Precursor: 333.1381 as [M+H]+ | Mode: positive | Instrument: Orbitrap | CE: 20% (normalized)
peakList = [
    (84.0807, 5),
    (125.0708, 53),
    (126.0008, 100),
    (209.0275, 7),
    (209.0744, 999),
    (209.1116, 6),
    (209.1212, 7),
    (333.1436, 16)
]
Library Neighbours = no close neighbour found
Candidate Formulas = C16H20N4O2S (+0.4 ppm), C16H17F5N2 (-1.1 ppm), C13H18F6N2O (-4.5 ppm); 30 CHNOPSFCl formulas within 5 ppm
Formula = C16H20N4O2S
Fragments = 209.0744 C10H13N2OS+, 126.0008 C5H4NOS+, 125.0708 C6H9N2O+
Smiles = Cc1cc(C)nc(OC2CCCN(C(=O)c3scnc3C)C2)n1
